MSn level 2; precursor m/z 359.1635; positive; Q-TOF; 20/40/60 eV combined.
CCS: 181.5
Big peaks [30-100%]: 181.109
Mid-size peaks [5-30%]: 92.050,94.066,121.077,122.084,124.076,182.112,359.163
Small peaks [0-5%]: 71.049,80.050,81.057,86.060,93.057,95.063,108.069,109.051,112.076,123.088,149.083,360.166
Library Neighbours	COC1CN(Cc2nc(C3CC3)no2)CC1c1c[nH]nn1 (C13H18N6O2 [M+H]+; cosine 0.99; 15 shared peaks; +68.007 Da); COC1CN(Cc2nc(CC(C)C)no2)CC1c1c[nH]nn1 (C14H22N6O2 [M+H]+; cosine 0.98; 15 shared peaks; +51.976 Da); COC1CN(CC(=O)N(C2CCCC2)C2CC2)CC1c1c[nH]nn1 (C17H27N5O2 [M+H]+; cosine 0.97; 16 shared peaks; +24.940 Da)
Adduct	[M+H]+
Formula	C17H19FN6O2
Rdbe	11
Smiles	COC1CN(Cc2nc(Cc3cccc(F)c3)no2)CC1c1c[nH]nn1
